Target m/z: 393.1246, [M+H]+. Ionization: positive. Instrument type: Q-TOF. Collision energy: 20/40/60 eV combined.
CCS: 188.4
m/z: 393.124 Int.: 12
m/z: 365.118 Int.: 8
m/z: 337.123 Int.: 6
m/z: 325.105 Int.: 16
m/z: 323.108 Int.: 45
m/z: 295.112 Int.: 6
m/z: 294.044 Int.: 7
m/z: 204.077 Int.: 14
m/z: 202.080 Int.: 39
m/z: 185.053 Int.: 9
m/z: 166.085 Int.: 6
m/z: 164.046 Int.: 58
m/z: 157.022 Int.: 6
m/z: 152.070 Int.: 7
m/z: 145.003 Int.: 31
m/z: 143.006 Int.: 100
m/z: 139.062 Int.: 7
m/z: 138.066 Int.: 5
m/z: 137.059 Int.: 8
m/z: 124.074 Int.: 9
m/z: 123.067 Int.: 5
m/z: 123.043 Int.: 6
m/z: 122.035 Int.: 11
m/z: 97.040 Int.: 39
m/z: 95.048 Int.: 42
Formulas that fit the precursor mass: C20H19F3N2OS (+0.8 ppm), C17H18ClFN6O2 (+2.4 ppm), C15H14F2N8O3 (+4.2 ppm), C22H17F5O (-6.7 ppm); 159 CHNOPSFCl formulas within 10 ppm. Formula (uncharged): C17H18ClFN6O2. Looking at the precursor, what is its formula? C17H19ClFN6O2+. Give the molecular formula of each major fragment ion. 202.080 C10H14ClFN+, 122.035 C5H4N3O+, 97.040 C4H5N2O+. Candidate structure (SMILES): Cc1nc(Cn2cc(C(=O)NCC(C)(C)c3cccc(Cl)c3F)nn2)no1.
